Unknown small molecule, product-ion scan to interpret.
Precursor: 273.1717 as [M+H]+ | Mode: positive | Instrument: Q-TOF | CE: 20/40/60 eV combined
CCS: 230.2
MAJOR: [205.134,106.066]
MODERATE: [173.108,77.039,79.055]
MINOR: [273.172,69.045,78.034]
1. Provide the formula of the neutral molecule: C15H20N4O
2. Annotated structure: COC1CC(c2ncc[nH]2)N(Cc2cncc(C)c2)C1
3. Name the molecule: 3-{[(4R)-2-(1H-imidazol-2-yl)-4-methoxypyrrolidin-1-yl]methyl}-5-methylpyridine
